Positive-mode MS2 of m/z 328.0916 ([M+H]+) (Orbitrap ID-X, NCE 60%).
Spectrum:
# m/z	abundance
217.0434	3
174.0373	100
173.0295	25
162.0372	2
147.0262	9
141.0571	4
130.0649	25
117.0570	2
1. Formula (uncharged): C17H14FN3OS
2. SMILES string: O=C(NCc1cccnc1-c1cccs1)Nc1ccccc1F
